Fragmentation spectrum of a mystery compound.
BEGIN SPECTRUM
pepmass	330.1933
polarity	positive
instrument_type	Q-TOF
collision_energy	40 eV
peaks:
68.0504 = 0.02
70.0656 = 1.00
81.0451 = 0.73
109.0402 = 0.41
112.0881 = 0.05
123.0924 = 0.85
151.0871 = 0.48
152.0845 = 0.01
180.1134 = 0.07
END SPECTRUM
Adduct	[M+H]+
Formula	C17H23N5O2
Smiles	CC(C)n1ccc(CC(=O)N2CCCC2c2noc(C3CC3)n2)n1
